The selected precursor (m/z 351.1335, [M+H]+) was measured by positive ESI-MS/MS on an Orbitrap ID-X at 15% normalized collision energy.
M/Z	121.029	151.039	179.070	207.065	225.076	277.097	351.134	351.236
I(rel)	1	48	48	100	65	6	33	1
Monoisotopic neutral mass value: 350.1267
Formula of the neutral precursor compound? C20H18N2O4
How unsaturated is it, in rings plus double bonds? 13
Structure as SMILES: c1cccc(-n2cc(C(=O)c3ccccc3OCC(=O)OCC)cn2)c1
